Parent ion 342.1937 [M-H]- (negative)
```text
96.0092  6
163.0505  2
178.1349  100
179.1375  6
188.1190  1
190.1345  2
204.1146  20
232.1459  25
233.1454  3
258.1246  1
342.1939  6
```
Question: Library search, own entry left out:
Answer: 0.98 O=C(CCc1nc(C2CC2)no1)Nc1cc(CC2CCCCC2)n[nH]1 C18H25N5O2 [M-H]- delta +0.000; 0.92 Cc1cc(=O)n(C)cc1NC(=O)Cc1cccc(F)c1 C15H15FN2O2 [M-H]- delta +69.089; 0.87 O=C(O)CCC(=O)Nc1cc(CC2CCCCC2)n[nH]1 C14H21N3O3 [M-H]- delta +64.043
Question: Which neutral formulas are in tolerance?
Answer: C18H25N5O2 (+0.4 ppm), C12H31Cl2N7 (-2.4 ppm), C13H26ClN9 (+2.9 ppm), C13H25F4N5O (+4.2 ppm), C16H30N3O3P (-4.4 ppm); 27 CHNOPSFCl formulas within 10 ppm
Question: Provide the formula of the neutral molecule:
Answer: C18H25N5O2
Question: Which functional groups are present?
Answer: amide; pyrazole
Question: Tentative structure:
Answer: O=C(CCc1nc(C2CC2)no1)Nc1cc(C2CCCCCC2)[nH]n1
Question: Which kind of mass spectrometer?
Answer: Bruker timsTOF Pro 2
Question: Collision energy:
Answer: 40 eV
Question: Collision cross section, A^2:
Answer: 201.2
